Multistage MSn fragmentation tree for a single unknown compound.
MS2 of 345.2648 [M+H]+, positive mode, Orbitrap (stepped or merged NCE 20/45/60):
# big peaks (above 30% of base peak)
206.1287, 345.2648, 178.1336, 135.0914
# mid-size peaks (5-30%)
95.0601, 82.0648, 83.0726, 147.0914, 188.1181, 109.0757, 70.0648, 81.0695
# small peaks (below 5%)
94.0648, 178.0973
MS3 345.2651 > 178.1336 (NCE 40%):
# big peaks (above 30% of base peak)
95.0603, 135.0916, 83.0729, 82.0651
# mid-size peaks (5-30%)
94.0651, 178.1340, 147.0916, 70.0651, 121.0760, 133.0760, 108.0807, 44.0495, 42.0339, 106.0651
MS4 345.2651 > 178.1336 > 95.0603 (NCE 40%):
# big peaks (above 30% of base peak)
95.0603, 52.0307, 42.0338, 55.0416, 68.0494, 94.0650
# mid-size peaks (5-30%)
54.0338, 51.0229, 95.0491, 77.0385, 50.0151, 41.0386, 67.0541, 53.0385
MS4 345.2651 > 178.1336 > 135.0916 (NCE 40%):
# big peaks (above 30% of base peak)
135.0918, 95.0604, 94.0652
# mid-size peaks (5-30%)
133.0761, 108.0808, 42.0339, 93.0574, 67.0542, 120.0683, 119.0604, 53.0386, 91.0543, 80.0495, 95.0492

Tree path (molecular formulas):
C20H33N4O+ -(C10H17NO)-> C10H16N3+ -(C5H9N)-> C5H7N2+
C20H33N4O+ -(C10H17NO)-> C10H16N3+ -(C2H5N)-> C8H11N2+
Q: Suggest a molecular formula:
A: C20H32N4O
Q: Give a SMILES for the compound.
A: CN1CCC(C(=O)NCC2CCC3(CC2)CC3)C(c2ccnn2C)C1
